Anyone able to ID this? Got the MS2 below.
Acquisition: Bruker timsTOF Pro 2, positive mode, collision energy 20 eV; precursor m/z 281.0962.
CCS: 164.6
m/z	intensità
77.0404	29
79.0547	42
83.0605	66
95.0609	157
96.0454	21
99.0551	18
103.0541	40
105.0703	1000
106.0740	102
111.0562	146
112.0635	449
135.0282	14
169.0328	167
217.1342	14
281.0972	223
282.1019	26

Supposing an [M+H]+ ion, M works out to 281.0962 - 1.0073 = 280.0889 Da.
Formula: C13H16N2O3S, +2.7 ppm, RDBE 7 (one of 34 candidates at 10 ppm).
Sub-formulas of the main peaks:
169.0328 C8H9O2S+, loss of C5H8N2O
112.0635 C5H8N2O+, loss of C8H9O2S
111.0562 C5H7N2O+, loss of C8H10O2S
105.0703 C8H9+, loss of C5H8N2O3S
103.0541 C8H7+, loss of C5H10N2O3S
95.0609 C5H7N2+, loss of C8H10O3S
83.0605 C4H7N2+, loss of C9H10O3S
79.0547 C6H7+, loss of C7H10N2O3S
Bond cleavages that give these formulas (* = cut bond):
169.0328 *S(=O)(=O)c1ccccc1CC
112.0635 *NCCc1cnoc1
111.0562 *NCCc1cnoc1
105.0703 *c1ccccc1CC
Structure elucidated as N(CCc1cnoc1)S(=O)(=O)c1ccccc1CC; its formula is C13H16N2O3S.
